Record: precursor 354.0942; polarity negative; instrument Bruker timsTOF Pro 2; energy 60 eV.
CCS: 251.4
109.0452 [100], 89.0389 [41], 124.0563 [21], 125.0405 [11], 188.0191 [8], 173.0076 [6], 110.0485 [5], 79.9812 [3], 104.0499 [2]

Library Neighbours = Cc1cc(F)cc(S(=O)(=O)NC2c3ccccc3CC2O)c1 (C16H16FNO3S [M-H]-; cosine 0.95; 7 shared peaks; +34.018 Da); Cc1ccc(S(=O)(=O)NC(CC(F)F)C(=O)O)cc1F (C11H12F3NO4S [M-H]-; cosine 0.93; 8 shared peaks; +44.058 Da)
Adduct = [M-H]-
Candidate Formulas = C13H15F2N7OS (-3.4 ppm), C15H18FN3O4S (+3.6 ppm), C13H20F3N3OS2 (+4.2 ppm), C13H24Cl2N3O2P (+8.9 ppm); 93 CHNOPSFCl formulas within 10 ppm
Formula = C15H18FN3O4S
Precursor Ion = C15H17FN3O4S-
Fragments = 188.0191 C7H7FNO2S-, 173.0076 C7H6FO2S-, 109.0452 C7H6F-, 89.0389 C7H5-
Smiles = Cc1cc(F)cc(S(=O)(=O)NC(C(=O)O)c2c(C)nn(C)c2C)c1
